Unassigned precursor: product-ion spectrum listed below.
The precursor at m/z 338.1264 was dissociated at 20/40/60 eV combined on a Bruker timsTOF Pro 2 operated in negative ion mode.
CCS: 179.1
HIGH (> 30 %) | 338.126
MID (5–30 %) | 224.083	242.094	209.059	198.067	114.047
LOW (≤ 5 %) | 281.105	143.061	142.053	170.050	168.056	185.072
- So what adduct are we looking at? [M-H]-
- Which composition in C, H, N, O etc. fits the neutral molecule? C17H17N5O3
- Substance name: 2-methyl-5-({[1-(3-phenyl-1H-pyrazole-4-carbonyl)azetidin-3-yl]oxy}methyl)-1,3,4-oxadiazole
- What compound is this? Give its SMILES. C1C(OCc2nnc(C)o2)CN1C(=O)c1c[nH]nc1-c1ccccc1
